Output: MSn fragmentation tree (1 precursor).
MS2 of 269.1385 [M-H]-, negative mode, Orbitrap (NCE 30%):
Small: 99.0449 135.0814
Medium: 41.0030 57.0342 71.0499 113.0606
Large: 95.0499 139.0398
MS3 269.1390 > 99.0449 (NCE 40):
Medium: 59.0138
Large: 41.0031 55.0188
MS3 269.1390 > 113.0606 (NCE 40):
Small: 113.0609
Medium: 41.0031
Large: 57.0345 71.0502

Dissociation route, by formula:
C14H21O5- -(C9H14O3)-> C5H7O2-
C14H21O5- -(C8H12O3)-> C6H9O2-
1. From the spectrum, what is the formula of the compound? C14H22O5
2. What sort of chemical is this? Organoheterocyclic compounds > Pyrans > Pyranones and derivatives
3. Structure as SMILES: Cc1c(O)cc(CC(O)C(C)C(O)C(C)C)oc1=O
